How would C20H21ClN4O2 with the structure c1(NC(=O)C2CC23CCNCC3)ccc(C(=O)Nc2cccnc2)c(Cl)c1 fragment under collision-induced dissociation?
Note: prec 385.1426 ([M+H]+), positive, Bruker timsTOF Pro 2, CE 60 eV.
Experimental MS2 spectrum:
# Dominant, 30-100%
180.990 179.985 173.096 154.006 153.022 109.067 95.063 94.041 90.035 81.071
# Intermediate, 5-30%
248.061 227.122
CCS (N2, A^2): 185.2
